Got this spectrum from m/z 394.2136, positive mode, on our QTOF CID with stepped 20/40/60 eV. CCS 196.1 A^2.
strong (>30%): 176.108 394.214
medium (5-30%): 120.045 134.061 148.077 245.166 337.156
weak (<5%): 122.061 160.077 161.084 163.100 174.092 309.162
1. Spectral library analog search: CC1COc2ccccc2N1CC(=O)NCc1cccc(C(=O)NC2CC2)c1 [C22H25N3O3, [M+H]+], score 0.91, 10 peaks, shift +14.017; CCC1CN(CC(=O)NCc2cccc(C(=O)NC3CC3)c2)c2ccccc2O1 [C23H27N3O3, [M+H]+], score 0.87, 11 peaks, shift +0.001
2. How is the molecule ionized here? [M+H]+
3. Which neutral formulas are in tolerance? C22H32ClNO3 (-1.9 ppm), C23H27N3O3 (+2.8 ppm), C20H31ClF3NO (+4.3 ppm), C11H24F5N9O (+10.0 ppm); 60 CHNOPSFCl formulas within 10 ppm
4. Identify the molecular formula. C23H27N3O3
5. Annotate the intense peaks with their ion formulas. 337.156 C20H21N2O3+, 176.108 C11H14NO+, 174.092 C11H12NO+, 161.084 C10H11NO+, 160.077 C10H10NO+, 148.077 C9H10NO+, 134.061 C8H8NO+, 120.045 C7H6NO+
6. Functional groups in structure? amide, aniline nitrogen, benzene ring
7. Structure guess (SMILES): C1CC1NC(=O)c1cccc(CNC(=O)CN2CC(C)(C)Oc3ccccc32)c1
